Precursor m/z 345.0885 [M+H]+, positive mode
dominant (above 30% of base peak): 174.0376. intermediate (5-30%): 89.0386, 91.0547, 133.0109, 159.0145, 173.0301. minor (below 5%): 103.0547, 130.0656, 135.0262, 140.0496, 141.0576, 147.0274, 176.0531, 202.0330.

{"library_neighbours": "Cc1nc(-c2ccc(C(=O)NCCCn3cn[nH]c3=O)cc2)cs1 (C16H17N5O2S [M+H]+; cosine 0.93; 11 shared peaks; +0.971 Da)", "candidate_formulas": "C17H13FN2O5 (+1.1 ppm), C10H19ClFN4O4P (-1.2 ppm), C15H15F3N2O2S (+1.7 ppm), C15H18FO6P (-3.7 ppm); 109 CHNOPSFCl formulas within 10 ppm", "formula": "C15H15F3N2O2S", "fragments": "174.0376 C10H8NS+, 130.0656 C9H8N+, 89.0386 C7H5+", "smiles": "Cc1nc(-c2cccc(C(=O)NCCC(O)C(F)(F)F)c2)cs1", "name": "3-(2-methyl-1,3-thiazol-4-yl)-N-(4,4,4-trifluoro-3-hydroxybutyl)benzamide", "instrument": "Bruker timsTOF Pro 2", "collision_energy": "60 eV", "ccs": "185.0"}
